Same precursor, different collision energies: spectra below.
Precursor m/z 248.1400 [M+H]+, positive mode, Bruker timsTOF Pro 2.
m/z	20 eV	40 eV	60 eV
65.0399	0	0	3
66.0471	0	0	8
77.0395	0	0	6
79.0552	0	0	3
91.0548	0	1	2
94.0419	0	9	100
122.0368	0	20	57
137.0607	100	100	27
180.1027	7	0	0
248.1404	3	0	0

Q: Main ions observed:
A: 137.0607 C8H9O2+
Q: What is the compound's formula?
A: C13H17N3O2
Q: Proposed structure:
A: COc1ccc(CNCCn2ccnc2)cc1O
